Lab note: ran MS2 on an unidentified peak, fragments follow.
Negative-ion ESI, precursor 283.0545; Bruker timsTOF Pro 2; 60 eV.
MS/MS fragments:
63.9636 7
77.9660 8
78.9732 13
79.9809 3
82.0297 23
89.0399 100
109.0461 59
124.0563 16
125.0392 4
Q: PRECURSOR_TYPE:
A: [M-H]-
Q: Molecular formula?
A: C12H13FN2O3S
Q: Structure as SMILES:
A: Cc1ncoc1CNS(=O)(=O)c1cccc(F)c1C
